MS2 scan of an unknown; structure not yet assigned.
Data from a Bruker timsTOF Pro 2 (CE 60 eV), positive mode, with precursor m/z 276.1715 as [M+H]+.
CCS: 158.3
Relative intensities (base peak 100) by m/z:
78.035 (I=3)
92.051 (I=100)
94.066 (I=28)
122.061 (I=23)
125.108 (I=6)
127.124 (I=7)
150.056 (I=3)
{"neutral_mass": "275.1634", "precursor_ion": "C15H22N3O2+", "formula": "C15H21N3O2", "groups": "amide; tertiary amine; pyridine; pyrrolidine", "smiles": "Cc1cccn(CC(=O)N2CC3CN(C)CC3C2)c1=O"}
